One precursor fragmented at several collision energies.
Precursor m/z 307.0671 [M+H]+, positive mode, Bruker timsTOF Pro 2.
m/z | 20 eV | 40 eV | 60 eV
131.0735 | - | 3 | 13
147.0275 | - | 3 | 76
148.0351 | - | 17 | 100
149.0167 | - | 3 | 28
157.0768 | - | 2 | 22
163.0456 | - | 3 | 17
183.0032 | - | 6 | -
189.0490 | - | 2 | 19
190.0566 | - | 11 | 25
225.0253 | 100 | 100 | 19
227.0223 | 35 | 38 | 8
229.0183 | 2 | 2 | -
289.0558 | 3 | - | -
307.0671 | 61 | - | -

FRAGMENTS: 225.0253 C10H10ClN2S+, 190.0566 C10H10N2S+, 189.0490 C10H9N2S+, 149.0167 C7H5N2S+
FORMULA: C15H15ClN2OS
SMILES: Cc1sc(NC(=O)C2CCC2)nc1-c1ccc(Cl)cc1
